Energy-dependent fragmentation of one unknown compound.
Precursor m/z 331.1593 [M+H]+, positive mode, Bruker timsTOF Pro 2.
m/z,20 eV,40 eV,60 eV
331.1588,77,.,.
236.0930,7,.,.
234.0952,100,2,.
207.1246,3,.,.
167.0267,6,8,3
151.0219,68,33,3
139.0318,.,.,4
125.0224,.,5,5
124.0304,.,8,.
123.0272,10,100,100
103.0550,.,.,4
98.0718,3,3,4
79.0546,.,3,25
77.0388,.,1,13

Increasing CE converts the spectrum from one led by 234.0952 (C13H16NOS+) to one led by 123.0272 (C7H7S+).
1. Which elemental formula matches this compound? C17H22N4OS
2. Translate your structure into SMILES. Cc1nc(C)n(C2CCCN(C(=O)c3sccc3C3CC3)C2)n1
3. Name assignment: 1-(3-cyclopropylthiophene-2-carbonyl)-3-(3,5-dimethyl-1H-1,2,4-triazol-1-yl)piperidine
